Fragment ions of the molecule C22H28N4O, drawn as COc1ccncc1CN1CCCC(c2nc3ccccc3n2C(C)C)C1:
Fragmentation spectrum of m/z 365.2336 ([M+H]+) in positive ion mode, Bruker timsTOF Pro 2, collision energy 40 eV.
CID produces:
strong (above 30% of base peak)	92.050, 122.060
medium (5-30%)	124.076, 135.044, 145.077, 165.102, 173.108, 187.123, 200.119, 215.155, 216.150, 242.166, 323.187, 365.234
weak (below 5%)	159.092, 213.139
CCS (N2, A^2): 188.5
